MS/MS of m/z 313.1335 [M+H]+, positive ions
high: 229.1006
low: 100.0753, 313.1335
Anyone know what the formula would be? C13H20N4O3S. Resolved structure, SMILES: Cc1nnc(CN2CCOC(C(=O)N3CCSCC3)C2)o1. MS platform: Orbitrap ID-X. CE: 30% (normalized).
